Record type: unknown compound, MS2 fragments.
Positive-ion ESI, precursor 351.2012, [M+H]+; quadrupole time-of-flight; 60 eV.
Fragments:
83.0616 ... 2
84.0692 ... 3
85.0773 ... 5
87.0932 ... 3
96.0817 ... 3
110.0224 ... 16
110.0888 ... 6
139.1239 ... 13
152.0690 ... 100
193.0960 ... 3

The [M+H]+ assignment implies a neutral mass of 351.2012 - 1.0073 = 350.1939 Da.
Accurate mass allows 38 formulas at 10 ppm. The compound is C15H25F3N4O2 (+2.7 ppm, 4 rings plus double bonds).
What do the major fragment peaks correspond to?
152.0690 C6H9F3N+, loss of C9H17N3O2
139.1239 C8H15N2+, loss of C7H11F3N2O2
110.0224 C3H3F3N+, loss of C12H23N3O2
87.0932 C4H11N2+, loss of C11H15F3N2O2
85.0773 C4H9N2+, loss of C11H17F3N2O2
Observed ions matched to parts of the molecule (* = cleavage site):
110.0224 *CN(*)CC(F)(F)F
87.0932 *N1CCN(*)CC1
85.0773 *N1CCN(*)CC1
The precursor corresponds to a C15H25F3N4O2 species with structure CC(C)NC(=O)N1CCN(C2CCCN(CC(F)(F)F)C2=O)CC1.
